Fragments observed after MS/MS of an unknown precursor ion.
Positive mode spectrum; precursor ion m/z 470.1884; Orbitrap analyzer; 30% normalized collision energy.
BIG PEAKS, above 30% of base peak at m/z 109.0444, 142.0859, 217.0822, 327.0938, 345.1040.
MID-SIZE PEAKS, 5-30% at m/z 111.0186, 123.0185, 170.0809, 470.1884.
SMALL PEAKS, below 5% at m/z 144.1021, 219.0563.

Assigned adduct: [M+H]+. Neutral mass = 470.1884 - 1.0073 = 469.1811 Da.
Of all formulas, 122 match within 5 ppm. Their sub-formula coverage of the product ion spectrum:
C18H33FN3O6PS -0.1 ppm, 99%
C25H25F2N3O4 -0.4 ppm, 100%
C19H33ClFN3O5S -0.5 ppm, 100%
C16H27F3N7O4P -0.6 ppm, 86%
Parsimony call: C25H25F2N3O4 (-0.4 ppm, RDBE 14) beats C19H33ClFN3O5S, which covers the fragments equally but needs more heteroatom kinds.
Main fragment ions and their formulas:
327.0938 C18H13F2N2O2+, loss of C7H13NO2
219.0563 C11H8FN2O2+, loss of C14H18FNO2
170.0809 C8H12NO3+, loss of C17H14F2N2O
142.0859 C7H12NO2+, loss of C18H14F2N2O2
109.0444 C7H6F+, loss of C18H20FN3O4; fluorobenzyl
Possible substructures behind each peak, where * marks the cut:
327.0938 *C(=O)c1cn(Cc2cccc(F)c2)nc1OCc1cccc(F)c1
170.0809 *C(=O)N1CCC(C(=O)OC)CC1
142.0859 *N1CCC(C(=O)OC)CC1
The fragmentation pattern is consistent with c1ccc(Cn2cc(C(=O)N3CCC(C(=O)OC)CC3)c(OCc3cccc(F)c3)n2)cc1F, formula C25H25F2N3O4.
